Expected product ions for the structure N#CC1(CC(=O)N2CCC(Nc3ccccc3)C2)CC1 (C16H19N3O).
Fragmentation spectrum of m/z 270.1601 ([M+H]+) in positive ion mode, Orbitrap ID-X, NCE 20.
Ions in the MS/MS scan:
high: 270.160 [C16H20N3O+]	70.065 [C4H8N+] | mid: 177.102 [C10H13N2O+]	242.129 [C14H16N3O+]	149.071 [C8H9N2O+]	94.065 [C6H8N+] | low: 146.096 [C10H12N+]	118.065 [C8H8N+]
